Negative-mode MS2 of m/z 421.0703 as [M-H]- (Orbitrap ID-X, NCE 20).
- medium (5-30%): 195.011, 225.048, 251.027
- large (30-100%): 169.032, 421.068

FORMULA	C18H23BrN4OS
SMILES	c1(Br)ccc(NC(=O)CSc2nnc(C3CCCCC3)n2CC)cc1
NAME	N-(4-bromophenyl)-2-[(5-cyclohexyl-4-ethyl-4H-1,2,4-triazol-3-yl)sulfanyl]acetamide
